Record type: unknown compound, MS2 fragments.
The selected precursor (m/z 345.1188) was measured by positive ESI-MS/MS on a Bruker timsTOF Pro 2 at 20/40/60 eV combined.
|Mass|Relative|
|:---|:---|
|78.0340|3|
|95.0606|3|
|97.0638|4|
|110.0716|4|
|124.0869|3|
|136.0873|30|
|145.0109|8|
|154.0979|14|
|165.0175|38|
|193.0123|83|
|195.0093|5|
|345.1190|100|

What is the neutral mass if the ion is [M+H]+? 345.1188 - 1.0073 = 344.1115 Da.
Elemental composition C17H17FN4OS (+2.4 ppm, RDBE 11), picked from 79 formulas within 10 ppm.
Assign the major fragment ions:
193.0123 C10H6FOS+, loss of C7H12N4
165.0175 C9H6FS+, loss of C8H12N4O
145.0109 C9H5S+, loss of C8H13FN4O
136.0873 C7H10N3+, loss of C10H8FNOS
110.0716 C5H8N3+, loss of C12H10FNOS
Matched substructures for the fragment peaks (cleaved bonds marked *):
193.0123 *C(=O)c1sc2cccc(F)c2c1C
165.0175 *c1sc2cccc(F)c2c1C
145.0109 *c1sc2cccc(*)c2c1C
136.0873 *C1CCc2nnc(C)n2C1
Thus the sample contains 4-fluoro-3-methyl-N-{3-methyl-5H,6H,7H,8H-[1,2,4]triazolo[4,3-a]pyridin-6-yl}-1-benzothiophene-2-carboxamide (C17H17FN4OS), drawn as Cc1c(C(=O)NC2CCc3nnc(C)n3C2)sc2cccc(F)c12.
